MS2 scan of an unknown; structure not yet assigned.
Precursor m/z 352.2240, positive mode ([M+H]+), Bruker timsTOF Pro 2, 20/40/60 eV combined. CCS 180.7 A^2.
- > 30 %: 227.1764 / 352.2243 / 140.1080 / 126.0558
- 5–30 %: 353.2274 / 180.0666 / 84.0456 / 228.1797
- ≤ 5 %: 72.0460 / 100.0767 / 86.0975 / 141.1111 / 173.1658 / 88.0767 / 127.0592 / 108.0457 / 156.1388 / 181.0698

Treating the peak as [M+H]+ leaves a neutral of 352.2240 - 1.0073 = 351.2167 Da.
Candidate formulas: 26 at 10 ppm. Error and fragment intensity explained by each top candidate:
C11H29N9O2S +0.7 ppm, 85%
C18H29N3O4 +2.6 ppm, 85%
C13H27F2N7O2 -7.7 ppm, 84%
Parsimony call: C18H29N3O4 (+2.6 ppm, RDBE 6) beats C11H29N9O2S, which covers the fragments equally but needs more heteroatom kinds.
Observed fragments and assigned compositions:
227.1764 C12H23N2O2+, loss of C6H7NO2
180.0666 C9H10NO3+, loss of C9H20N2O
140.1080 C8H14NO+, loss of C10H16N2O3
126.0558 C6H8NO2+, loss of C12H22N2O2
84.0456 C4H6NO+, loss of C14H24N2O3
Product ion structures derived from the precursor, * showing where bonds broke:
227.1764 *CCC(=O)NCC(C(C)C)N1CCOCC1
180.0666 *C(=O)CCn1c(C)cc(O)cc1=O
140.1080 *C(C(C)C)N1CCOCC1
126.0558 *n1c(C)cc(O)cc1=O
This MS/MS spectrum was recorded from Cc1cc(O)cc(=O)n1CCC(=O)NCC(C(C)C)N1CCOCC1, which has the formula C18H29N3O4.
